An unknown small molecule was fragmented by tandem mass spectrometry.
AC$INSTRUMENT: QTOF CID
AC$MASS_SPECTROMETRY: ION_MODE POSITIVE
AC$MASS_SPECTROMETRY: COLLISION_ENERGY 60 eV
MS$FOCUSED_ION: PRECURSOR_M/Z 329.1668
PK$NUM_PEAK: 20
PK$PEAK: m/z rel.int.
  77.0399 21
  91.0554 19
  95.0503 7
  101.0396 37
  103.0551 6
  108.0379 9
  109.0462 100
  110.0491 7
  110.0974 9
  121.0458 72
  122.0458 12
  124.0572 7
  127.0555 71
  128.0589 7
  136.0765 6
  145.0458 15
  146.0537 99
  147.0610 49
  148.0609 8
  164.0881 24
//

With [M+H]+ as the ion type, we get M = 329.1668 - 1.0073 = 328.1595.
Mass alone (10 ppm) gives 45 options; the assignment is C19H21FN2O2, error +2.5 ppm, RDBE 10.
The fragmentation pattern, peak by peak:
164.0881 C10H11FN+, loss of C9H11NO2
147.0610 C10H8F+, loss of C9H14N2O2
146.0537 C10H7F+, loss of C9H15N2O2
145.0458 C10H6F+, loss of C9H16N2O2
121.0458 C8H6F+, loss of C11H16N2O2
109.0462 C7H6F+, loss of C12H16N2O2; fluorobenzyl
108.0379 C7H5F+, loss of C12H17N2O2
Top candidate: N-cyclopropyl-2-(4-fluorophenyl)-2-{4H,5H,6H,7H,8H-furo[3,2-c]azepin-5-yl}acetamide, C19H21FN2O2, SMILES O=C(NC1CC1)C(c1ccc(F)cc1)N1CCCc2occc2C1
